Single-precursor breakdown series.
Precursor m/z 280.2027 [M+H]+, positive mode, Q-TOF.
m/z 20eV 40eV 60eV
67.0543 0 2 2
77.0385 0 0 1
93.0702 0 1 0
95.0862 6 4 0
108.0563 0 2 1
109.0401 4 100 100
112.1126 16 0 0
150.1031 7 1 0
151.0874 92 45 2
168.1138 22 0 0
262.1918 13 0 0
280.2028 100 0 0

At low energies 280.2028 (C15H26N3O2+) dominates the spectrum; 109.0401 (C5H5N2O+) does so at high energies.
{"formula": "C15H25N3O2", "smiles": "Cc1cc(C(=O)NCC2(CCO)CCC2)nn1C(C)C"}
